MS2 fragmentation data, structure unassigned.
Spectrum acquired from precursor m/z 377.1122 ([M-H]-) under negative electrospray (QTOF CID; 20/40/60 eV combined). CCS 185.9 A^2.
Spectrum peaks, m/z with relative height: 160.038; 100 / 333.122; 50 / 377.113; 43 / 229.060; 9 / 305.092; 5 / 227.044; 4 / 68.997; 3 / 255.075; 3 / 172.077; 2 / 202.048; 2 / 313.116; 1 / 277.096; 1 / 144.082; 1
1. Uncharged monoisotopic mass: 378.1191
2. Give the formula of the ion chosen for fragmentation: C19H16F3N2O3-
3. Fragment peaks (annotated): 333.122 C18H16F3N2O-; 305.092 C16H12F3N2O-; 229.060 C10H8F3N2O-; 227.044 C10H6F3N2O-; 160.038 C7H5F3N-
4. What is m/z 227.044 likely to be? C10H6F3N2O-
5. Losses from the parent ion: CO2 (carbon dioxide) to 333.122
6. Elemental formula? C19H17F3N2O3
7. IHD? 11
8. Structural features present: carboxylic acid, amide, benzene ring, pyridine, pyrrolidine, trifluoromethyl
9. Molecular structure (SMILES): Cc1nc(C(F)(F)F)ccc1C(=O)N1C(C(=O)O)CCC1c1ccccc1
